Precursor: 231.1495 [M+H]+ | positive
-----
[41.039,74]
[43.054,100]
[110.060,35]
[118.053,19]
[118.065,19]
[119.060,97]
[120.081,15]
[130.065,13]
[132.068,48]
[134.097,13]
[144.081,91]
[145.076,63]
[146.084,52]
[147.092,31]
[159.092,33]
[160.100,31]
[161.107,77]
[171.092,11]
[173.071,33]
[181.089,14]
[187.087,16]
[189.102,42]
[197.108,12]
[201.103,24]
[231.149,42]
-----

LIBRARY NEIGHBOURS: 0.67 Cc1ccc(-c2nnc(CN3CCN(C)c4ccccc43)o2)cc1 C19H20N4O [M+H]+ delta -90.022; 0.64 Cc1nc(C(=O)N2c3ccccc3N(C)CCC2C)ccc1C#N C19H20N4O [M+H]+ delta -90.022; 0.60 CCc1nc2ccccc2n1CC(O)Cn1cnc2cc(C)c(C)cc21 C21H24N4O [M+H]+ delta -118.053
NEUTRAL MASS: 230.1419
FORMULA: C14H18N2O
FRAGMENTS: 189.102 C11H13N2O+; 161.107 C10H13N2+; 146.084 C9H10N2+; 145.076 C9H9N2+; 144.081 C10H10N+; 119.060 C7H7N2+; 43.054 C3H7+; 41.039 C3H5+
SMILES: CC(C)C(=O)c1c(C(C)C)nn2ccccc12
NAME: ibudilast
INSTRUMENT: Orbitrap ID-X
COLLISION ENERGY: NCE 45%
